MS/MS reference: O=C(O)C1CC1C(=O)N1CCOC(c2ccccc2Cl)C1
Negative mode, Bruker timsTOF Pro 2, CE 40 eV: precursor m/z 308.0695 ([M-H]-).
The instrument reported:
85.0291 : 754
109.0425 : 264
122.0599 : 269
126.0541 : 308
129.0195 : 120
153.0118 : 999
Ion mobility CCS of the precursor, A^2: 182.6
